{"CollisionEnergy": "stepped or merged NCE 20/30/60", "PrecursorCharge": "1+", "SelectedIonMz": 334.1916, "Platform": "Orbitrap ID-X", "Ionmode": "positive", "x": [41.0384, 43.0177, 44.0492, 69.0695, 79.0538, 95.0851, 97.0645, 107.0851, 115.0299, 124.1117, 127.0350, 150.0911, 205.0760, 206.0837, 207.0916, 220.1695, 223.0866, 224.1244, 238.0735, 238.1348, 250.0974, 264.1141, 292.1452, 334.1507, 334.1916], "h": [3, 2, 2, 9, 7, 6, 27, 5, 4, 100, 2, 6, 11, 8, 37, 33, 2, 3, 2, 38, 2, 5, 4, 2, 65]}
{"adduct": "[M+H]+", "formula": "C18H24FN3O2", "smiles": "CC1(C)CC1C(=O)N1CC2CCCC2(COc2ncc(F)cn2)C1"}
